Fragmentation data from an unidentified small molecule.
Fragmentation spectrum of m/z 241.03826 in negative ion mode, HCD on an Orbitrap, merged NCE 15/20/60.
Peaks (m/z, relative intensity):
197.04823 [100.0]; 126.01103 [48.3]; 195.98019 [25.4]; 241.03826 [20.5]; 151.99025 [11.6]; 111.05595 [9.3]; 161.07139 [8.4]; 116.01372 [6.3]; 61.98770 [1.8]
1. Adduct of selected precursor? [M-H]-
2. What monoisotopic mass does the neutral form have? 242.0458
3. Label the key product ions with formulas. 197.04823 C9H10ClN2O-, 195.98019 C8H3ClNO3-, 161.07139 C9H9N2O-, 151.99025 C7H3ClNO-, 126.01103 C6H5ClN-
4. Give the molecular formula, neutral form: C10H11ClN2O3
5. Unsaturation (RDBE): 6
6. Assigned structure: CN(C)C(=O)Nc1ccc(Cl)c(C(=O)O)c1
